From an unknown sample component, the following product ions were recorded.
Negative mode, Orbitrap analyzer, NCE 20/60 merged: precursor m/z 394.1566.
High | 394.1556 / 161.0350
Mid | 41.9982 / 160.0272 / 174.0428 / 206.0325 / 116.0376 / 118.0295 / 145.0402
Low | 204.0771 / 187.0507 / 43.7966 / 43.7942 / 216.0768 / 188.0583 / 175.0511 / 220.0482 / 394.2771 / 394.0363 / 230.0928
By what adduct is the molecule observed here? [M-H]-. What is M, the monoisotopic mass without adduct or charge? 395.1645. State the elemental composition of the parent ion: C22H21FN3O3-. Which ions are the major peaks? 174.0428 C9H6N2O2-; 161.0350 C8H5N2O2-; 160.0272 C8H4N2O2-; 116.0376 C7H4N2-; 41.9982 CNO-. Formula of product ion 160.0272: C8H4N2O2-. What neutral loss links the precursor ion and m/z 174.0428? C13H15FNO. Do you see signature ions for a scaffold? 41.9982 = cyanate. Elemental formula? C22H22FN3O3. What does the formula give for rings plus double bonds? 13. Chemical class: Carbonyl compounds. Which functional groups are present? ketone, tertiary amine, benzene ring, piperidine, pyrimidine, aryl fluoride. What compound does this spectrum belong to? Ketanserin. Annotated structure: C1CC(C(=O)c2ccc(F)cc2)CCN1CCn1c(=O)[nH]c2ccccc2c1=O.
